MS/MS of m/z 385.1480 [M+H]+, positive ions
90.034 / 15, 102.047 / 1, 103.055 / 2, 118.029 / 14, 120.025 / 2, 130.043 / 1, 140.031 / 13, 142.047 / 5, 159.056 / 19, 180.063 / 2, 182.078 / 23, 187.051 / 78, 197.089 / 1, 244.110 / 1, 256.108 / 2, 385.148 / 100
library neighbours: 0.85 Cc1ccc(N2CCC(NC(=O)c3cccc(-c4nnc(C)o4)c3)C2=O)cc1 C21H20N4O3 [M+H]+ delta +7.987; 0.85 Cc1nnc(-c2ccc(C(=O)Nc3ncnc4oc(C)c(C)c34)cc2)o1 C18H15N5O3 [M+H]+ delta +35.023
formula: C20H18F2N4O2
rdbe: 13
name: N-[1-(2,6-difluorophenyl)pyrrolidin-3-yl]-3-(5-methyl-1,3,4-oxadiazol-2-yl)benzamide
smiles: o1c(C)nnc1-c1cccc(C(=O)NC2CCN(c3c(F)cccc3F)C2)c1
instrument: Bruker timsTOF Pro 2
collision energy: stepped 20/40/60 eV
ccs: 195.8
